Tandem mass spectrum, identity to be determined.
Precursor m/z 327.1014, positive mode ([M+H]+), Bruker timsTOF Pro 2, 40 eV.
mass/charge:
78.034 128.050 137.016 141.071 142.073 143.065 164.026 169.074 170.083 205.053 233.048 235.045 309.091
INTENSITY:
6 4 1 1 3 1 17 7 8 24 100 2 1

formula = C17H15ClN4O
smiles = Cc1nn(-c2ccc(C(=O)Nc3ccccn3)cc2)c(C)c1Cl
